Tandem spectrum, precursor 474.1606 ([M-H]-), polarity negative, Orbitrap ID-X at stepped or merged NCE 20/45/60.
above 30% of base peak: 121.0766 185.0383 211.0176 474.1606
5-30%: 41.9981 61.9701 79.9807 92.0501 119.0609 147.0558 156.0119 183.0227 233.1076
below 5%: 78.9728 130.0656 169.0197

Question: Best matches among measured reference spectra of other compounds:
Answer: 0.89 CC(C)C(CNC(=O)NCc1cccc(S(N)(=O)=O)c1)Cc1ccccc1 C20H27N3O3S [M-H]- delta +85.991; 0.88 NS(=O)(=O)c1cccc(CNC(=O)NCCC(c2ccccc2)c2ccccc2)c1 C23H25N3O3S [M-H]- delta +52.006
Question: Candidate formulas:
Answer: C25H25N5O3S (+0.1 ppm), C20H28F2N3O6P (-1.1 ppm), C17H24ClF6N7 (-1.5 ppm), C19H27ClF5N3O3 (+3.7 ppm), C13H29ClF3N5O8 (+4.6 ppm); 128 CHNOPSFCl formulas within 5 ppm
Question: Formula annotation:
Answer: C25H25N5O3S
Question: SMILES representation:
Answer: NS(=O)(=O)c1cccc(CNC(=O)NCc2cn(Cc3ccccc3)nc2-c2ccccc2)c1
